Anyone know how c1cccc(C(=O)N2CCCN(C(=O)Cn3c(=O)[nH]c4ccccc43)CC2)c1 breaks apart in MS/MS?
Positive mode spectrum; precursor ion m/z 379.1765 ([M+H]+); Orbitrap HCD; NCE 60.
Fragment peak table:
[77.0383, 5] C6H5+ / [95.0489, 27] C6H7O+ / [105.0332, 100] C7H5O+ / [119.0601, 12] C7H7N2+ / [147.0551, 31] C8H7N2O+ / [162.0912, 3] C10H12NO+
